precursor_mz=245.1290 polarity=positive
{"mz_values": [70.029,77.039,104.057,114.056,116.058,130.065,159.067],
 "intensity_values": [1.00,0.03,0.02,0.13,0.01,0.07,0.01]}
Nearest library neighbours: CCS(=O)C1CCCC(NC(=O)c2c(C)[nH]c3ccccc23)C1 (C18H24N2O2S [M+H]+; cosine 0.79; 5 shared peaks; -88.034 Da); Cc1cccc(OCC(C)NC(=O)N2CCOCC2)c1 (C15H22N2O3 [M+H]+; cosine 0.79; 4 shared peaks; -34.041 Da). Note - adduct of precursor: [M+H]+. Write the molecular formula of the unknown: C14H16N2O2. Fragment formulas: 130.065 C9H8N+; 70.029 C3H4NO+. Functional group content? amide; methoxy; nitrile; benzene ring. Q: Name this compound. 3-(5-methoxy-2,3-dihydro-1H-indol-1-yl)-2,2-dimethyl-3-oxopropanenitrile. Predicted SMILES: COc1ccc2c(c1)CCN2C(=O)C(C)(C)C#N. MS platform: Bruker timsTOF Pro 2. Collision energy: 60 eV. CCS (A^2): 154.9.
